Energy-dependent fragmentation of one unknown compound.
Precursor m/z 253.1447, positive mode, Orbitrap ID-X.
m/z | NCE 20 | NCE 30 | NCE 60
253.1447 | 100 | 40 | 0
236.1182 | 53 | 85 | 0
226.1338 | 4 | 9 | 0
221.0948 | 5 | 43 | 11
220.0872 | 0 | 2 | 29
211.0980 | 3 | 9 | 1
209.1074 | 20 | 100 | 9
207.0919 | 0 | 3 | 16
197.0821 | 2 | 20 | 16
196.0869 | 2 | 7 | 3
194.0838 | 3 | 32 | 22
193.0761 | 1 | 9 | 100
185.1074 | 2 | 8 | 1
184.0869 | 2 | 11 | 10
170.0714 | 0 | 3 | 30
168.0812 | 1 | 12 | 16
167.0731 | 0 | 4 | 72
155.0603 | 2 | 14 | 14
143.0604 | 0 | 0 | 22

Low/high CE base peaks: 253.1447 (C15H17N4+) / 193.0761 (C13H9N2+).
- Note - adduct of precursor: [M+H]+
- Which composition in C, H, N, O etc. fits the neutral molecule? C15H16N4
- Which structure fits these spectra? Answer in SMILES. CC1CCN(c2cccc(-n3cccn3)c2C#N)C1
